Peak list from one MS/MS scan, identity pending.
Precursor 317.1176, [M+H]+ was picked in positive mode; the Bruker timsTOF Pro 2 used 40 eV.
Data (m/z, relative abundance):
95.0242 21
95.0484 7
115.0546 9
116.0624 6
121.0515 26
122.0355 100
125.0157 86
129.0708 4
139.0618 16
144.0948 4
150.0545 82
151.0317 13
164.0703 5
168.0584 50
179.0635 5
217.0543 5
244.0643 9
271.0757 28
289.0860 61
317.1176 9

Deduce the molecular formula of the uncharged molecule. C16H17ClN4O. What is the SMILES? Nc1ncncc1C(=O)NCC1(c2ccc(Cl)cc2)CCC1.
